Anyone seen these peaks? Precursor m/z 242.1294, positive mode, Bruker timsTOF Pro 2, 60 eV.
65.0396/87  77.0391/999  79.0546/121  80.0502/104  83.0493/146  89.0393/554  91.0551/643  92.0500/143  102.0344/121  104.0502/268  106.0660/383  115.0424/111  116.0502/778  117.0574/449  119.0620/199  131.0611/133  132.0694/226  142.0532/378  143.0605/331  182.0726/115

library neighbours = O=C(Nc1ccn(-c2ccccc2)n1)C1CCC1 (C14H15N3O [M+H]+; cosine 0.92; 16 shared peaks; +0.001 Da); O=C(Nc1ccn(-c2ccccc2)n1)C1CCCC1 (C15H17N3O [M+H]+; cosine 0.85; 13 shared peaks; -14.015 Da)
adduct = [M+H]+
formula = C14H15N3O
smiles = CC1CC1C(=O)Nc1ccn(-c2ccccc2)n1
